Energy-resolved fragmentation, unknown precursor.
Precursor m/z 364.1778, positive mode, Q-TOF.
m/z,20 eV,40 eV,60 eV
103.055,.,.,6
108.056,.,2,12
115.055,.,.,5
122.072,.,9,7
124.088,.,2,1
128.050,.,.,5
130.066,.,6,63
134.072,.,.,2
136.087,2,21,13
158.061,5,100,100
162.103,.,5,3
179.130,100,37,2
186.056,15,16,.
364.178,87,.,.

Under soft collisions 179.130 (C9H15N4+) leads; under hard collisions 158.061 (C10H8NO+) leads.
Q: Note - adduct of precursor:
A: [M+H]+
Q: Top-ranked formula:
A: C20H21N5O2
Q: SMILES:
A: O=C(Cc1cc2ccccc2[nH]c1=O)N1CCCN(c2cccnn2)CC1
Q: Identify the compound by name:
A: 3-{2-oxo-2-[4-(pyridazin-3-yl)-1,4-diazepan-1-yl]ethyl}-1,2-dihydroquinolin-2-one
